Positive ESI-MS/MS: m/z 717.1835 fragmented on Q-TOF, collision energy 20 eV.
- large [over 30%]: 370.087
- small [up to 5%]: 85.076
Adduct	[2M+Na]+
Formula	C13H21N3O4S2
Precursor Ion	C26H42N6NaO8S4+
Groups	tertiary amine, sulfonamide, benzene ring, pyrrolidine
Smiles	CNS(=O)(=O)c1ccccc1S(=O)(=O)N1CCC(N(C)C)C1
